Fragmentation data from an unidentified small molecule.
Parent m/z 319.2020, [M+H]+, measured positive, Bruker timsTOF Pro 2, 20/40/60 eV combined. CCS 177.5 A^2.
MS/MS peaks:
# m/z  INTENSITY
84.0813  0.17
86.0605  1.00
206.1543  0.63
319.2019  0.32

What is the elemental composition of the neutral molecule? C18H26N2O3. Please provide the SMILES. C(=O)(C1COCCN1)N1CCC(Oc2cc(C)ccc2C)CC1. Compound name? 3-[4-(2,5-dimethylphenoxy)piperidine-1-carbonyl]morpholine.
